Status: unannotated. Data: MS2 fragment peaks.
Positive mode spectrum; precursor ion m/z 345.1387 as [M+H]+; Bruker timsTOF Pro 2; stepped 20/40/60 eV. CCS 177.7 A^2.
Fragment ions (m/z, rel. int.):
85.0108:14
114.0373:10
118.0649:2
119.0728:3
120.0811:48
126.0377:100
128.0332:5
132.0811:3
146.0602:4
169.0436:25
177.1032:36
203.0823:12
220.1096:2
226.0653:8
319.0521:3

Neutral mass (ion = [M+H]+): 345.1387 - 1.0073 = 344.1314 Da.
Formula: C17H20N4O2S, +2.1 ppm, RDBE 10 (one of 74 candidates at 10 ppm).
Can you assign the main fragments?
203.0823 C11H11N2O2+, loss of C6H10N2S
177.1032 C10H13N2O+, loss of C7H8N2OS
169.0436 C7H9N2OS+, loss of C10H12N2O
146.0602 C9H8NO+, loss of C8H13N3OS
126.0377 C6H8NS+, loss of C11H13N3O2
120.0811 C8H10N+, loss of C9H11N3O2S
114.0373 C5H8NS+, loss of C12H13N3O2
ID: Cc1nc(C)c(CNC(=O)NCC(=O)N2CCc3ccccc32)s1  FORMULA: C17H20N4O2S
